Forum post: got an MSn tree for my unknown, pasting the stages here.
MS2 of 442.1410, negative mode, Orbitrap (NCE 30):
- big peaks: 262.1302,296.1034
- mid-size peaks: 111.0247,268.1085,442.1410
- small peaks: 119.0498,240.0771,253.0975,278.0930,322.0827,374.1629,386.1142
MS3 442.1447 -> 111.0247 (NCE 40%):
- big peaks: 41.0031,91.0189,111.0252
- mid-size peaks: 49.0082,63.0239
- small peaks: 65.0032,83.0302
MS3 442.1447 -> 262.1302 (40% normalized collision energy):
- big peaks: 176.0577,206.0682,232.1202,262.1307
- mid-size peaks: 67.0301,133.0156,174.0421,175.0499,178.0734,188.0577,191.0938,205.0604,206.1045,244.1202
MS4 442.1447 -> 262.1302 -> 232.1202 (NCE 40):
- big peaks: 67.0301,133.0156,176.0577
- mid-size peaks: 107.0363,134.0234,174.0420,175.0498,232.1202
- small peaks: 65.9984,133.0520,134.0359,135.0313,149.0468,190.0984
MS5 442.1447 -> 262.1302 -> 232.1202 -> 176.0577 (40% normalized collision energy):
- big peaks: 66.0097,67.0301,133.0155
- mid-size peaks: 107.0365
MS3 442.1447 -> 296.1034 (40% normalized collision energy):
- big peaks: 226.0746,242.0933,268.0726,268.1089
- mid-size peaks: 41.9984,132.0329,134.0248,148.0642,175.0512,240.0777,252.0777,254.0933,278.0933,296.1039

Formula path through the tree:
C25H20N3O5- -(C16H17N3O5)-> C9H3-
C25H20N3O5- -(C9H6O2)-> C16H14N3O3-
adduct: [M-H]-
formula: C25H21N3O5
smiles: c1cccc2c1OC(C(=O)Nc1cccc(C(=O)Nc3ccc4c(c3)NC(=O)C(C)O4)c1)C2
